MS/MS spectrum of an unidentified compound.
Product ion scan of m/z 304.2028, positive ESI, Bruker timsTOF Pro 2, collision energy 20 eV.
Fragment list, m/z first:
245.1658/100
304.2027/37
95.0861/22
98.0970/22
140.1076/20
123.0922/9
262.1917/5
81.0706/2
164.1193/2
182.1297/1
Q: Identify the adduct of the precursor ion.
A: [M+H]+
Q: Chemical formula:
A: C17H25N3O2
Q: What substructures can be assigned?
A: amide
Q: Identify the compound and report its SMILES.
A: C1CCC(NC(C)=O)(c2noc(C3(C)CC=CCC3)n2)CC1
